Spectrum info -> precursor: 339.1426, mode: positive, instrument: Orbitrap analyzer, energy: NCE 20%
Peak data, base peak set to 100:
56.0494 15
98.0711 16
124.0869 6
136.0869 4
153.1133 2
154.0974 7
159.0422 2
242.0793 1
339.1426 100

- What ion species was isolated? [M+H]+
- MolecularFormula: C16H17F3N4O
- Compound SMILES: Cc1nc(C)n(C2CN(C(=O)Cc3ccccc3C(F)(F)F)C2)n1
